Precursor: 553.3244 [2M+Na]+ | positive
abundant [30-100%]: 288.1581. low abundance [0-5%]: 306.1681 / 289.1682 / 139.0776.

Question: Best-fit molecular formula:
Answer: C15H23NO3
Question: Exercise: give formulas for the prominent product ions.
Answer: 288.1581 C15H23NNaO3+
Question: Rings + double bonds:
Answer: 5
Question: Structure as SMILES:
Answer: COCC(NC(=O)CC1CCCC1)c1ccc(C)o1
Question: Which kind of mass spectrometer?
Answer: Bruker timsTOF Pro 2
Question: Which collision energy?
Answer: 60 eV
Question: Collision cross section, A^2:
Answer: 245.1
